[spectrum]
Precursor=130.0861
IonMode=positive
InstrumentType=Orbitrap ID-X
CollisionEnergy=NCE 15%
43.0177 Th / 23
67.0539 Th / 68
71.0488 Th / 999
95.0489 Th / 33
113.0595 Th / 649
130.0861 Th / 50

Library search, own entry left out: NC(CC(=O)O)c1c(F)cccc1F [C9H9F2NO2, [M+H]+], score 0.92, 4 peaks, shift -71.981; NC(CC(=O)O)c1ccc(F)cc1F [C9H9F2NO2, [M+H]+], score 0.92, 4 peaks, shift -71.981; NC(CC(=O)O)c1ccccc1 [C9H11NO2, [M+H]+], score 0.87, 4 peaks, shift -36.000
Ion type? [M+H]+
Formulas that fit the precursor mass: C6H11NO2 (-1.2 ppm)
Identify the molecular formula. C6H11NO2
Main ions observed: 113.0595 C6H9O2+, 71.0488 C4H7O+, 67.0539 C5H7+
Annotation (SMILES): C=CC(N)CCC(=O)O
Title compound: vigabatrin
